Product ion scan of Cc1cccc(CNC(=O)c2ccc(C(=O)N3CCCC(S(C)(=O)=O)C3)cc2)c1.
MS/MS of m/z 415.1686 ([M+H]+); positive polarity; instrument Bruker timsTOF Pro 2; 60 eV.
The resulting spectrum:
strong (>30%): 77.040 104.026 105.034 105.070 179.086 180.084 181.089 196.113 252.103
medium (5-30%): 75.024 103.019 118.066 129.071 154.078 155.084 165.071 166.078 194.097 209.084 224.107
CCS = 211.2
